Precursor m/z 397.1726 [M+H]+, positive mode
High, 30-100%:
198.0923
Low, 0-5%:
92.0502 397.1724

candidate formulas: C23H22F2N2O2 (+1.0 ppm), C13H28F3N2O6P (+4.1 ppm), C14H26ClFN6O4 (-8.8 ppm), C28H22F2 (-9.2 ppm); 117 CHNOPSFCl formulas within 10 ppm
formula: C23H22F2N2O2
smiles: C1(c2ccc(F)cc2F)CN(Cc2ccc(OCc3ccncc3)cc2)CCO1
name: 2-(2,4-difluorophenyl)-4-({4-[(pyridin-4-yl)methoxy]phenyl}methyl)morpholine
instrument: Bruker timsTOF Pro 2
collision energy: 20 eV
ccs: 199.1
